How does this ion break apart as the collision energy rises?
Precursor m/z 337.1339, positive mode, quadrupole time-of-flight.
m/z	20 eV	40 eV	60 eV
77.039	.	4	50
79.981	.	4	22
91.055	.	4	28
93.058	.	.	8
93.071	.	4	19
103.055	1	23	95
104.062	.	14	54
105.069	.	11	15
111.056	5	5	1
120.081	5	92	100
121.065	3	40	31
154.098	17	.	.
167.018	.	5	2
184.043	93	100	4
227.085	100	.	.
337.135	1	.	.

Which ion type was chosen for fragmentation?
[M+H]+
State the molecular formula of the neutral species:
C15H20N4O3S
Top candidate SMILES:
c1(C(C)N(C)Cc2nc(C3CC3)no2)ccc(S(N)(=O)=O)cc1
